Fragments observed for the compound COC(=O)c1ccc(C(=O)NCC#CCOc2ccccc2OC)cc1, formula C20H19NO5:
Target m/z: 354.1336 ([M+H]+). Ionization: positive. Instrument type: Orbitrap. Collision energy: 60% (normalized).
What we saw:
55.0176	3
70.0410	3
75.0227	4
79.0539	4
91.0540	4
93.0333	3
95.0489	8
103.0176	31
111.0439	13
115.0541	6
120.0205	9
125.0596	5
135.0440	53
153.0546	20
162.0550	3
163.0390	100
